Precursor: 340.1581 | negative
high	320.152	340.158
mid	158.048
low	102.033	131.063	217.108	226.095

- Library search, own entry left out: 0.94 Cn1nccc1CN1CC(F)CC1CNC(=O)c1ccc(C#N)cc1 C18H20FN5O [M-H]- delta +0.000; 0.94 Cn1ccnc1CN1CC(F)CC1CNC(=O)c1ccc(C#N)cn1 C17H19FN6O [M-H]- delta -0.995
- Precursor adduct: [M-H]-
- Which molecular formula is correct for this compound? C18H20FN5O
- What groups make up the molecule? amide; tertiary amine; nitrile; benzene ring; pyrrolidine; pyrazole
- SMILES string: Cn1cc(CN2CC(F)CC2CNC(=O)c2ccc(C#N)cc2)cn1
- Which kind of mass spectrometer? Bruker timsTOF Pro 2
- CE: 20 eV
- Collision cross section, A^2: 192.3
